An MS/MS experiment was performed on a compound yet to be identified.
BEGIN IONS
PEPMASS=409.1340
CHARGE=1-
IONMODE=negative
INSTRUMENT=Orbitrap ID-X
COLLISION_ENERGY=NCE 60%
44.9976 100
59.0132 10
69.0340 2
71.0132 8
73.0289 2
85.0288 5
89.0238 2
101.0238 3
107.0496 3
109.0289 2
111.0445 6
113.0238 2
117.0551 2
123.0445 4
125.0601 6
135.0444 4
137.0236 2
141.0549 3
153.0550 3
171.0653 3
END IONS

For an [M+HCOO]- ion, the uncharged species has mass 409.1340 - 44.9982 = 364.1358 Da.
52 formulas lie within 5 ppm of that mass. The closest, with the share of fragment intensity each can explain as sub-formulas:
C14H19F3N4O4 -0.1 ppm, 100%
C12H16N10O4 +0.5 ppm, 100%
C15H24O10 -3.2 ppm, 100%
C19H24O5S +3.7 ppm, 100%
C11H20N6O8 +4.2 ppm, 100%
Rather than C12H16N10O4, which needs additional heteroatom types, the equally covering C15H24O10 is selected (-3.2 ppm, RDBE 4).
Observed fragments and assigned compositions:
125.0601 C7H9O2-, loss of C9H16O10
111.0445 C6H7O2-, loss of C10H18O10
71.0132 C3H3O2-, loss of C13H22O10
59.0132 C2H3O2-, loss of C14H22O10; acetate or sugar cross-ring ion
44.9976 CHO2-, loss of C15H24O10
Compound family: Organic oxygen compounds / Organooxygen compounds
Thus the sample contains Dihydrocatalpol (C15H24O10), drawn as OCC1OC(OC2OCCC3C(O)C4OC4(CO)C23)C(O)C(O)C1O.
